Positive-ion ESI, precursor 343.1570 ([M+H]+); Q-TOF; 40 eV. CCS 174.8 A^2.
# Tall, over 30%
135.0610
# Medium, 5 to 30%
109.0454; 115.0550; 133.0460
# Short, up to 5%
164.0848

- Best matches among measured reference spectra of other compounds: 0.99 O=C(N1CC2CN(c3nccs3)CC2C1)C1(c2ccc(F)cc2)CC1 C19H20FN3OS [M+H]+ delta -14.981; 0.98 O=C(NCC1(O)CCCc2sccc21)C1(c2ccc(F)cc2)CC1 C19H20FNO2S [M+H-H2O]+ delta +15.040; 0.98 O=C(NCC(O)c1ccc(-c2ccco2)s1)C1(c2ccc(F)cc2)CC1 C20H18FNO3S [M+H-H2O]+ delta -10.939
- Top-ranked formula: C18H19FN4O2
- Top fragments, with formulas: 135.0610 C9H8F+, 133.0460 C9H6F+, 109.0454 C7H6F+
- Are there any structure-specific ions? 109.0454 = fluorobenzyl
- Predicted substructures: amide, benzene ring, pyrrolidine, pyrimidine, aryl fluoride
- Resolved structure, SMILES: c1(N)nc(O)cc(C2CCN(C(=O)C3(c4ccccc4F)CC3)C2)n1
